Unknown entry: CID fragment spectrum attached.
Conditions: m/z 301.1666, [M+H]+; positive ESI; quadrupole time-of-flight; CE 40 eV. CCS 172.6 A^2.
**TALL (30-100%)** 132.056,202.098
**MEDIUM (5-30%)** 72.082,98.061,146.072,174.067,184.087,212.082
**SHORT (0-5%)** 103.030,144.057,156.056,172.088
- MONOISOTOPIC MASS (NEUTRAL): 300.1586
- Best-matching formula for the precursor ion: C16H21N4O2+
- Peak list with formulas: 212.082 C12H10N3O+; 202.098 C11H12N3O+; 184.087 C11H10N3+; 132.056 C7H6N3+; 98.061 C5H8NO+
- Deduce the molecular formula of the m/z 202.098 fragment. C11H12N3O+
- The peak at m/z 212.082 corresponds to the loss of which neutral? C4H11NO
- Proposed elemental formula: C16H20N4O2
- Double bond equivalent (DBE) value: 9
- Which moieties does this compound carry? amide; alcohol; nitrile; pyridine; piperidine; pyrrolidine
- Structure, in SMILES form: N#Cc1ccnc(N2CCCC(O)(C(=O)N3CCCC3)C2)c1
